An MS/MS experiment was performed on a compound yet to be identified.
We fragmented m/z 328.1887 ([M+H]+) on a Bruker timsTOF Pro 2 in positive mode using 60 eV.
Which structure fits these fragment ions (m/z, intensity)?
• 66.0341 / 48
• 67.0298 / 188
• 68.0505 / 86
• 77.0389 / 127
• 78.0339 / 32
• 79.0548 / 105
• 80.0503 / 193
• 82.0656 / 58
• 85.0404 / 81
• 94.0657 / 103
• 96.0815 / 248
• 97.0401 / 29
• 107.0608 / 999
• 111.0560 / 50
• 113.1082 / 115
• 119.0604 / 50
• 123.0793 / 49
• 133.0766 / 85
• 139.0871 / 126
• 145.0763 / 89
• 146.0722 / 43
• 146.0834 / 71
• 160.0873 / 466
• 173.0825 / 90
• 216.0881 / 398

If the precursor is [M+H]+, then M = 328.1887 - 1.0073 = 327.1814 Da.
10 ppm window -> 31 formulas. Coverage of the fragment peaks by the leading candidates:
C13H22FN7O2 -1.5 ppm, 88%
C16H21N7O +2.0 ppm, 100%
C14H26N5O2P -3.0 ppm, 88%
The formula C16H21N7O best accounts for the observed fragments, at +2.0 ppm and RDBE 10.
Breaking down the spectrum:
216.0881 C10H10N5O+, loss of C6H12N2
107.0608 C6H7N2+, loss of C10H15N5O
96.0815 C6H10N+, loss of C10H12N6O
80.0503 C5H6N+, loss of C11H16N6O
67.0298 C3H3N2+, loss of C13H19N5O
Fragment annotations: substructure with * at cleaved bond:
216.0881 *C(=O)Nc1ccnn1-c1nc(C)cc(C)n1
107.0608 *c1nc(C)cc(C)n1
96.0815 *CC1CCC(*)CN1
80.0503 *C1CCC(*)NC1
Note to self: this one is Cc1cc(C)nc(-n2nccc2NC(=O)N2CC3CCC2CN3)n1, C16H21N7O.
